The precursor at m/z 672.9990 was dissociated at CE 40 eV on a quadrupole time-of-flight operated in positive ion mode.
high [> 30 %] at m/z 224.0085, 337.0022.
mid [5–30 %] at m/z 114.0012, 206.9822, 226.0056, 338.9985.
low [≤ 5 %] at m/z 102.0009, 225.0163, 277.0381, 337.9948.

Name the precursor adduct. [2M+H]+. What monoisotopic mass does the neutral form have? 335.9947. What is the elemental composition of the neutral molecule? C12H8ClF3N2O2S. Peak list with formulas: 224.0085 C8H6ClF3NO+; 114.0012 C4H4NOS+. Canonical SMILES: O=C(NCc1csc(=O)[nH]1)c1ccc(C(F)(F)F)cc1Cl.
